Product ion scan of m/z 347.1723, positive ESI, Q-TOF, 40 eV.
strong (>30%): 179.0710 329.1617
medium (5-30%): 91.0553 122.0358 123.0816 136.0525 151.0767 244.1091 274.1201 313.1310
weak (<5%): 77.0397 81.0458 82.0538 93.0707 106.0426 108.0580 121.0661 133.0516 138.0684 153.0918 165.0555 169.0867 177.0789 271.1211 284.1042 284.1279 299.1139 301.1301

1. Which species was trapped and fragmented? [M+H]+
2. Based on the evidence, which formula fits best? C17H22N4O4
3. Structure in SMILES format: n1(CC(=O)NCC)ccc(NC(=O)c2cc(OC)c(C)c(OC)c2)n1
